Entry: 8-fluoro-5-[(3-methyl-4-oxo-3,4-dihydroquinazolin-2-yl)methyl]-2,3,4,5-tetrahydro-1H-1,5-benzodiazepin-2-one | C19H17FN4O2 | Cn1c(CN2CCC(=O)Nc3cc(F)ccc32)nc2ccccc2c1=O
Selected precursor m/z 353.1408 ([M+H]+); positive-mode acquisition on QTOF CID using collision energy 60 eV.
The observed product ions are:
**tall (>30%)** 151.067 [C8H8FN2+],132.045,110.040 [C6H5FN+]
**medium (5-30%)** 175.067 [C10H8FN2+],161.071 [C9H9N2O+],150.059 [C8H7FN2+],144.045,137.052 [C7H6FN2+],136.044 [C7H5FN2+],120.045 [C7H6NO+],116.050,83.029
CCS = 179.1
